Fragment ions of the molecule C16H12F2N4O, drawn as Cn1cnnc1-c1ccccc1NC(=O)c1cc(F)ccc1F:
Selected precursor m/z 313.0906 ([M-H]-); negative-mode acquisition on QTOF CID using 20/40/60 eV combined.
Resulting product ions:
Medium (5-30%):
73.008, 73.010, 199.062
Tall (above 30% of base peak):
93.015, 113.021, 313.091
CCS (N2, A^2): 168.7
